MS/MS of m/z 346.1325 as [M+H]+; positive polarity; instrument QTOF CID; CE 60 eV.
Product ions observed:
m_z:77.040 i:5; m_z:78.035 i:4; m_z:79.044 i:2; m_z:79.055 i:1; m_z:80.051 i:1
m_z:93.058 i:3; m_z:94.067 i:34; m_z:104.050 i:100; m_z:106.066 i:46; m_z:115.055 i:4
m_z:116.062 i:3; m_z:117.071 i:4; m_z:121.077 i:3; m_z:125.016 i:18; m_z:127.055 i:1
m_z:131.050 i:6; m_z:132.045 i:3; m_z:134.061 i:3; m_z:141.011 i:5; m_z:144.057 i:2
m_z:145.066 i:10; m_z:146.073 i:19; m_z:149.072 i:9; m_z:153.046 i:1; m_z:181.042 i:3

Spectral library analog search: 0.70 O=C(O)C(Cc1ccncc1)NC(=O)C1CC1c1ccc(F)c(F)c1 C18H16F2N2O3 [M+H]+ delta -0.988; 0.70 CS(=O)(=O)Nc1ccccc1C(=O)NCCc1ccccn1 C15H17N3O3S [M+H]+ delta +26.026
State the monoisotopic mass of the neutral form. 345.1244
Possible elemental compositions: C11H19F4N5OS (+1.7 ppm), C18H20ClN3O2 (+2.4 ppm), C16H25ClNO3P (-2.4 ppm), C24H15N3 (-4.0 ppm), C11H25ClN3O5P (+9.2 ppm); 65 CHNOPSFCl formulas within 10 ppm
What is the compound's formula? C18H20ClN3O2
Which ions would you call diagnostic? 125.016 = chlorobenzyl; 77.040 = phenyl
Best-matching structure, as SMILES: NC(Cc1ccncc1)C(=O)NC1CCCOc2cc(Cl)ccc21
Compound: (2S)-2-amino-N-(8-chloro-2,3,4,5-tetrahydro-1-benzoxepin-5-yl)-3-(pyridin-4-yl)propanamide
